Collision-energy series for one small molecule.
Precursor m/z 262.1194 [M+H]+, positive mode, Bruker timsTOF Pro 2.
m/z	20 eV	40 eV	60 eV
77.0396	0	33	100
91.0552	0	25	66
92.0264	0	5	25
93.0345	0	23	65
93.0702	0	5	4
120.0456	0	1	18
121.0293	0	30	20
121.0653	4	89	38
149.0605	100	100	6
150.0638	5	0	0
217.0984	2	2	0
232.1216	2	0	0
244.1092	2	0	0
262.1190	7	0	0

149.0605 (C9H9O2+) is most intense at low collision energy but is overtaken by 77.0396 (C6H5+) at high collision energy.
fragments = 149.0605 C9H9O2+; 121.0653 C8H9O+; 121.0293 C7H5O2+; 120.0456 C7H6NO+; 93.0345 C6H5O+; 92.0264 C4H2N3+; 91.0552 C7H7+; 77.0396 C6H5+
formula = C13H15N3O3
smiles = CCOc1cccc(C(=O)Nc2nonc2CC)c1
